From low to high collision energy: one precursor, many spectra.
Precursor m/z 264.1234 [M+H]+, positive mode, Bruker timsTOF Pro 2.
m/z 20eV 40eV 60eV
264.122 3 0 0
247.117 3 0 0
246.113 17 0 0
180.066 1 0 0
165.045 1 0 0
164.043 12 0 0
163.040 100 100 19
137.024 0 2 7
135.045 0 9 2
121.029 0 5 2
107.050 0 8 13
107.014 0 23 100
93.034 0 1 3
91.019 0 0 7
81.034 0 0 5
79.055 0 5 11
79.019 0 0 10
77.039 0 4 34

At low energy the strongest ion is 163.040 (C9H7O3+), but at high energy 107.014 (C6H3O2+) outgrows it.
{"fragments": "246.113 C14H16NO3+, 163.040 C9H7O3+, 107.050 C7H7O+, 107.014 C6H3O2+, 79.055 C6H7+, 79.019 C5H3O+, 77.039 C6H5+", "formula": "C14H17NO4", "smiles": "CC1(O)CC(NC(=O)c2cccc3c2OCCO3)C1"}
